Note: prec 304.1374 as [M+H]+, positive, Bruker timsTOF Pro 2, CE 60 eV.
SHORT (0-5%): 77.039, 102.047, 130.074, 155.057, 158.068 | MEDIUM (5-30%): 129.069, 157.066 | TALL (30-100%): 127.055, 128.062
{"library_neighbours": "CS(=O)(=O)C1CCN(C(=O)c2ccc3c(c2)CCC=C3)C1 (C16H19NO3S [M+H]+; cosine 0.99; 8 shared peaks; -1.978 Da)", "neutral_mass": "303.1293", "formula": "C17H21NO2S", "rdbe": "8", "smiles": "CC1CN(C(=O)c2ccc3c(c2)CCC=C3)CC(C)S1=O"}
